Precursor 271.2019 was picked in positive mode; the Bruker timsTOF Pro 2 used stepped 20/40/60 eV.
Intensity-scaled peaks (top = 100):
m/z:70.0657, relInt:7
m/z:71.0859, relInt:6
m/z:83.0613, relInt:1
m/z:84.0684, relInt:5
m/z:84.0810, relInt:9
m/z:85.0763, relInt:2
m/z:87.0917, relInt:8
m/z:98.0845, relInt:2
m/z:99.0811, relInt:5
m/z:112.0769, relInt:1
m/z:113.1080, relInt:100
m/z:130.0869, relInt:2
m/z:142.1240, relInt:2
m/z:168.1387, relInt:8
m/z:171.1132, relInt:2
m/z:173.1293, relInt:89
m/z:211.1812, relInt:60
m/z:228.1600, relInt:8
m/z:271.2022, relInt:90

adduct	[M+H]+
candidate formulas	C14H26N2O3 (+1.0 ppm), C7H23FN8O2 (+6.7 ppm), C12H23FN6 (-8.1 ppm), C14H26F4 (-9.0 ppm)
formula	C14H26N2O3
fragments	228.1600 C12H22NO3+, 211.1812 C12H23N2O+, 173.1293 C8H17N2O2+, 168.1387 C10H18NO+, 113.1080 C6H13N2+, 87.0917 C4H11N2+, 84.0810 C5H10N+, 70.0657 C4H8N+
groups	carboxylic acid; amide; tertiary amine; piperazine
name	3-[4-(3-methylpentanoyl)piperazin-1-yl]butanoic acid
smiles	CCC(C)CC(=O)N1CCN(C(C)CC(=O)O)CC1
